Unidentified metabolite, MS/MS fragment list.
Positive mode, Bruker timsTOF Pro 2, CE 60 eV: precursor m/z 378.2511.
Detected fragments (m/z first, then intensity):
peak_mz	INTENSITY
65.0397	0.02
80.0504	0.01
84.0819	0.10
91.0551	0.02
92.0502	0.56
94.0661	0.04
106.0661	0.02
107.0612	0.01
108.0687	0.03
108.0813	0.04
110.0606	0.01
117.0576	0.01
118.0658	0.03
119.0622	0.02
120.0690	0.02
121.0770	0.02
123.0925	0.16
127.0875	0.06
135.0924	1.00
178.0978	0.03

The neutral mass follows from [M+H]+ as 378.2511 - 1.0073 = 377.2438 Da.
Within 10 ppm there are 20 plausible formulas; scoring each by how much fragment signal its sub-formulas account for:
C19H31N5O3 +3.0 ppm, 99%
C13H32N9O2P +5.7 ppm, 98%
C14H29F2N9O -6.6 ppm, 98%
C24H31N3O -7.7 ppm, 99%
C17H30F3N5O +9.5 ppm, 97%
Fragment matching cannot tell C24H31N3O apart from C19H31N5O3; the correct formula is C19H31N5O3 (+3.0 ppm, RDBE 7).
Reading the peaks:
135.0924 C8H11N2+, loss of C11H21N3O3
127.0875 C6H11N2O+, loss of C13H21N3O2
123.0925 C7H11N2+, loss of C12H21N3O3
92.0502 C6H6N+, loss of C13H26N4O3
84.0819 C5H10N+, loss of C14H22N4O3; tetrahydropyridinium (piperidine type)
These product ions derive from CN(C)c1ncccc1CNC(=O)N1CCCC(NC(=O)OC(C)(C)C)C1, molecular formula C19H31N5O3.
Stereochemical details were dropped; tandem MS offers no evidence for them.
